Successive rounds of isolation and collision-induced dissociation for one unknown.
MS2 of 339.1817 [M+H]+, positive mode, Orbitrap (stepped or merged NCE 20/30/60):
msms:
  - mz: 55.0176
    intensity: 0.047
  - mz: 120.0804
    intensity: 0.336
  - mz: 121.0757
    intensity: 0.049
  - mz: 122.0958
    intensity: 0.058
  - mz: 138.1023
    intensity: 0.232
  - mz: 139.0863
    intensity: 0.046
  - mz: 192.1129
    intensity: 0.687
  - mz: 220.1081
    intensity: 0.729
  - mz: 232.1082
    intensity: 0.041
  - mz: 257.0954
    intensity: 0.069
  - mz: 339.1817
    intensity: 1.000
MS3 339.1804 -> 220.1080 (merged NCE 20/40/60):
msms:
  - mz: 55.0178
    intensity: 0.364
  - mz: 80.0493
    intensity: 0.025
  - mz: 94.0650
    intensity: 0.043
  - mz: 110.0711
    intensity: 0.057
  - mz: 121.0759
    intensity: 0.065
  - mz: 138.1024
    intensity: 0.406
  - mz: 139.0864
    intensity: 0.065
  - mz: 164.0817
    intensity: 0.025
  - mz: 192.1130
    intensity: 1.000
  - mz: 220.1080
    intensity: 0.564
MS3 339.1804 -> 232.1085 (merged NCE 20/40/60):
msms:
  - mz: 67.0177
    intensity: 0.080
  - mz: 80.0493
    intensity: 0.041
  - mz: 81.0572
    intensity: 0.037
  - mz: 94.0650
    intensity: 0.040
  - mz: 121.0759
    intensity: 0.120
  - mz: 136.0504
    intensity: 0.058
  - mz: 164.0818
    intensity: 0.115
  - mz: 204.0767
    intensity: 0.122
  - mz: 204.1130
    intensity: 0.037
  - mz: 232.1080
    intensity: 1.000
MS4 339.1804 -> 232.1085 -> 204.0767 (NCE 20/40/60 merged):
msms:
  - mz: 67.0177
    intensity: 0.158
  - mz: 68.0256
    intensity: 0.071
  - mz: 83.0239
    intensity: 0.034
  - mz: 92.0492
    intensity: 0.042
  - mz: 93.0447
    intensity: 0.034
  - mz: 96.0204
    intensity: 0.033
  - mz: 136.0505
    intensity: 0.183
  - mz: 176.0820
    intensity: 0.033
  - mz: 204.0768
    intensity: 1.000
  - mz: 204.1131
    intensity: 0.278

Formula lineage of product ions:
C19H23N4O2+ -(C8H9N)-> C11H14N3O2+
C19H23N4O2+ -(C7H9N)-> C12H14N3O2+ -(C2H4)-> C10H10N3O2+
{"formula": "C19H22N4O2", "smiles": "Cc1ccc(N2CC(C(=O)Nc3c4c(nn3C)CCC4)CC2=O)cc1"}
